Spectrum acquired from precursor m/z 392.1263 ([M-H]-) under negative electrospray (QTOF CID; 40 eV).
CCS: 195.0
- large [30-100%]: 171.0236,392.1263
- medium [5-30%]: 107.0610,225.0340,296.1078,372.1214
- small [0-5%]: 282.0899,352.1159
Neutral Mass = 393.1334
Formula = C16H22F3N3O3S
Name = 3-[2,2-dimethyl-3-(trifluoromethyl)pyrrolidin-1-yl]-N-(3-sulfamoylphenyl)propanamide
Smiles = CC1(C)C(C(F)(F)F)CCN1CCC(=O)Nc1cccc(S(N)(=O)=O)c1
